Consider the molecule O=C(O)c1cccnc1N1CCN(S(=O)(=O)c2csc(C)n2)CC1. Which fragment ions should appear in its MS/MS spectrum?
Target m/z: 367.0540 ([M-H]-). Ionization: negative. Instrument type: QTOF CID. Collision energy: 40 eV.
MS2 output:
peaks = [(119.0612, 100, "C7H7N2-"), (92.0513, 11), (93.0468, 9, "C5H5N2-"), (226.0663, 4, "C9H12N3O2S-"), (117.0455, 4, "C7H5N2-"), (202.9961, 4), (98.0074, 3, "C4H4NS-"), (323.0646, 3, "C13H15N4O2S2-"), (218.0763, 2), (176.9795, 2, "C4H5N2O2S2-")]
CCS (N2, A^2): 179.9
